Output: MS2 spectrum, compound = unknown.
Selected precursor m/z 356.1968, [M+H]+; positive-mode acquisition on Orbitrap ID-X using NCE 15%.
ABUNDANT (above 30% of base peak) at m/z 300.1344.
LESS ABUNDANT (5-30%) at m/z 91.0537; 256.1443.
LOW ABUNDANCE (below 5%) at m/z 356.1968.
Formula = C20H25N3O3
Smiles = O=C(Nc1cc(C2CCC(=O)C2)nn1C(C)(C)C)OCc1ccccc1
